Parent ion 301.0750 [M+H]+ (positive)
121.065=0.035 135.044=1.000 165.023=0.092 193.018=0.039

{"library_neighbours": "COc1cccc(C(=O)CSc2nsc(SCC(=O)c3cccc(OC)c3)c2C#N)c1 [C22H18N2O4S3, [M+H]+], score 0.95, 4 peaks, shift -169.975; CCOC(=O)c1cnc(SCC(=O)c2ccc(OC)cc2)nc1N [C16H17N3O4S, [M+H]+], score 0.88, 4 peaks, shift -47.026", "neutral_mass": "300.0681", "candidate_formulas": "C14H12N4O2S (-1.2 ppm), C12H6F2N8 (-2.1 ppm), C9H15F2N2O5P (-3.1 ppm), C16H13ClN2O2 (+3.9 ppm); 24 CHNOPSFCl formulas within 5 ppm", "formula": "C14H12N4O2S", "fragments": "193.018 C7H5N4OS+, 165.023 C6H5N4S+, 135.044 C8H7O2+, 121.065 C8H9O+", "diagnostic_ions": "135.044 = methylenedioxybenzyl or methoxybenzoyl", "smiles": "COc1ccc(C(=O)CSc2ncnc3nc[nH]c23)cc1", "instrument": "Orbitrap ID-X", "collision_energy": "30% (normalized)"}
